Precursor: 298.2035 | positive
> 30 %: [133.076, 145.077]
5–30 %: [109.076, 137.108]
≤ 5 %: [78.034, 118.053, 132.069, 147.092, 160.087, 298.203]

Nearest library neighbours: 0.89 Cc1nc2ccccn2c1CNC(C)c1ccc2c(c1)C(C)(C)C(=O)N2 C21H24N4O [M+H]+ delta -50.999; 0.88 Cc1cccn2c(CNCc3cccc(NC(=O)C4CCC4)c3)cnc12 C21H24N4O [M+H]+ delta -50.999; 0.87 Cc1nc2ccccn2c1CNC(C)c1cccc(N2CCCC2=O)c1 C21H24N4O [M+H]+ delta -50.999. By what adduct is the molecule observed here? [M+H]+. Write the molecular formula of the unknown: C17H23N5. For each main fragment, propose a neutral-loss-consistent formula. 145.077 C9H9N2+; 137.108 C8H13N2+; 133.076 C8H9N2+. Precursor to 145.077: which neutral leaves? C8H15N3. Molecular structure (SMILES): CCn1nc(C)c(CNCc2c(C)nc3ccccn23)c1C. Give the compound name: [(1-ethyl-3,5-dimethyl-1H-pyrazol-4-yl)methyl]({2-methylimidazo[1,2-a]pyridin-3-yl}methyl)amine. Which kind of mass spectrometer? Bruker timsTOF Pro 2. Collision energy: 40 eV. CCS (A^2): 169.9.
